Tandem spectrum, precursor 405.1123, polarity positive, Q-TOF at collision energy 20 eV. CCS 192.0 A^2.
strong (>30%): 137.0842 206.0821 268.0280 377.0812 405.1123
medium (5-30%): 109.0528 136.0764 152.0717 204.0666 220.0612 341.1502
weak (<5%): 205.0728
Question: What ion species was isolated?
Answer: [M+H]+
Question: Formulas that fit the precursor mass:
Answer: C19H20N2O6S (+2.0 ppm), C17H22FO8P (+3.4 ppm), C20H18F6S (+4.2 ppm), C25H21FS2 (-4.6 ppm), C16H21F5O4S (-7.5 ppm); 204 CHNOPSFCl formulas within 10 ppm
Question: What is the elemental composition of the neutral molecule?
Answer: C19H20N2O6S
Question: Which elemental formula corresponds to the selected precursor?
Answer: C19H21N2O6S+
Question: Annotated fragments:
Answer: 377.0812 C17H17N2O6S+; 268.0280 C11H10NO5S+; 206.0821 C11H12NO3+
Question: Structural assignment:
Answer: CCOc1cccc(NS(=O)(=O)c2ccc(N3CC(C(=O)O)CC3=O)cc2)c1
